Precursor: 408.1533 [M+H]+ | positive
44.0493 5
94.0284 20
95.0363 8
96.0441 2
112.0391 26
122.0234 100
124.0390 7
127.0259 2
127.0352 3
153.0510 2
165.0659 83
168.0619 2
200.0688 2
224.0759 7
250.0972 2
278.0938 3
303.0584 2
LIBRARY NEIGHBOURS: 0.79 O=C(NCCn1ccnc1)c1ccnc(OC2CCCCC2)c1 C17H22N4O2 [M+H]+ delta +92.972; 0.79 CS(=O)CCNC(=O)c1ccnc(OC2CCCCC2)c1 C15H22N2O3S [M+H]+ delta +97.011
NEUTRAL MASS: 407.1457
FORMULA: C20H20F3N3O3
PRECURSOR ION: C20H21F3N3O3+
FRAGMENTS: 165.0659 C8H9N2O2+; 122.0234 C6H4NO2+; 112.0391 C5H6NO2+
SMILES: CC(C)Oc1cncc(C(=O)N2CCNC(=O)C2c2ccc(C(F)(F)F)cc2)c1
INSTRUMENT: Orbitrap ID-X
COLLISION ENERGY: NCE 60
